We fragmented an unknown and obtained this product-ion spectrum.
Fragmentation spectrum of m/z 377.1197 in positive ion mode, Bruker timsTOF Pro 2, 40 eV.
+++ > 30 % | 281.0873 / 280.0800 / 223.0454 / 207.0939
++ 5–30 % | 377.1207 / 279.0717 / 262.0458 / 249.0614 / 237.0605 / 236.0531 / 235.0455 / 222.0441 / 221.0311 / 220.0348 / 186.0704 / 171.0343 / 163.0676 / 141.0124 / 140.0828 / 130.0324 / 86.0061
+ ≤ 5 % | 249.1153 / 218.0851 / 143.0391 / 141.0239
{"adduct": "[M+H]+", "neutral_mass": "376.1118", "precursor_ion": "C16H18FN6O2S+", "fragments": "281.0873 C12H14FN4OS+, 262.0458 C12H9FN3OS+, 235.0455 C10H8FN4S+, 223.0454 C9H8FN4S+, 222.0441 C8H8N5OS+", "formula": "C16H17FN6O2S", "rdbe": "11", "groups": "thioether; benzene ring; morpholine; aryl fluoride", "name": "4-[4-(3-fluorophenyl)-5-{[(5-methyl-1,2,4-oxadiazol-3-yl)methyl]sulfanyl}-4H-1,2,4-triazol-3-yl]morpholine", "smiles": "Cc1nc(CSc2nnc(N3CCOCC3)n2-c2cccc(F)c2)no1"}
